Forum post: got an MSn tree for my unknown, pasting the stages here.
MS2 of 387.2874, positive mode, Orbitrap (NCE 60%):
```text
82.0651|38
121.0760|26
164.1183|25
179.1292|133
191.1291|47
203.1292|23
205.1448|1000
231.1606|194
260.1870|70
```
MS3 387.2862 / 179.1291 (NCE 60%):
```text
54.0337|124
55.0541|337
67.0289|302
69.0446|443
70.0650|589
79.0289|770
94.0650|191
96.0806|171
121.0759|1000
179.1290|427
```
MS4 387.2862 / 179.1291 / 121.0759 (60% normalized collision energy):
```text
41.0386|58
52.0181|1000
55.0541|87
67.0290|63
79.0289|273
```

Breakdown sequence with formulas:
C21H35N6O+, minus C12H20N2O gives C9H15N4+, minus C2H6N2 gives C7H9N2+
Ion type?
[M+H]+
MolecularFormula:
C21H34N6O
Inferred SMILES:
Cc1nc(N2CCCC2)cc(N2CCN(CC(=O)N3CCCCCC3)CC2)n1
